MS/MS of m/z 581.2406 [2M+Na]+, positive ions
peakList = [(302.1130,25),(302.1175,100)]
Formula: C15H18FNO3
Instrument: Bruker timsTOF Pro 2
Collision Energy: 20 eV
Ccs: 243.0
